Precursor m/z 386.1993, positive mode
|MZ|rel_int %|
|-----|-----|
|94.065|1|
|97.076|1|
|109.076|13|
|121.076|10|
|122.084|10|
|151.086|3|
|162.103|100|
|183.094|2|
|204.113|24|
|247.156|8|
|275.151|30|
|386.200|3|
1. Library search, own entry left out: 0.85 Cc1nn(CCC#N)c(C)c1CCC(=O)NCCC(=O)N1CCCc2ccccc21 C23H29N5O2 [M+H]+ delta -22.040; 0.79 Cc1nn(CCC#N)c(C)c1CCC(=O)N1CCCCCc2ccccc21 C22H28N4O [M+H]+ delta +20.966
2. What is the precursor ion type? [M+H]+
3. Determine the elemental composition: C20H24FN5O2
4. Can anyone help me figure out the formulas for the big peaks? 275.151 C14H19N4O2+; 204.113 C11H14N3O+; 162.103 C9H12N3+; 151.086 C8H11N2O+; 121.076 C7H9N2+; 109.076 C6H9N2+
5. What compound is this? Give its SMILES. Cc1nn(CCC#N)c(C)c1CCC(=O)N(C)CC(=O)Nc1cccc(F)c1
6. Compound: 3-[1-(2-cyanoethyl)-3,5-dimethyl-1H-pyrazol-4-yl]-N-{[(3-fluorophenyl)carbamoyl]methyl}-N-methylpropanamide
7. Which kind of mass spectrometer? Bruker timsTOF Pro 2
8. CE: stepped 20/40/60 eV
9. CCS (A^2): 182.3
